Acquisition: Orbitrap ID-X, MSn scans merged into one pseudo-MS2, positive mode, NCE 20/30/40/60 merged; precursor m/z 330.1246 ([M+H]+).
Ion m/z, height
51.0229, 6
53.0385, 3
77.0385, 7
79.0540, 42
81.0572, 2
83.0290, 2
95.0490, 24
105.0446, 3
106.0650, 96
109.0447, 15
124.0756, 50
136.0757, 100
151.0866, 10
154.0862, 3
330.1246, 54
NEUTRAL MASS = 329.1176
CANDIDATE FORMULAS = C17H16FN3O3 (-0.7 ppm), C9H18ClF2N7O2 (-1.6 ppm), C13H20F4NO2P (+1.7 ppm), C18H20NO3P (-2.3 ppm), C12H19N5O4S (+4.7 ppm); 30 CHNOPSFCl formulas within 5 ppm
FORMULA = C17H16FN3O3
FRAGMENTS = 136.0757 C8H10NO+, 124.0756 C7H10NO+, 109.0447 C7H6F+, 106.0650 C7H8N+, 79.0540 C6H7+
SMILES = COc1ccc(C)nc1Cn1c(Cc2ccc(F)cc2)noc1=O
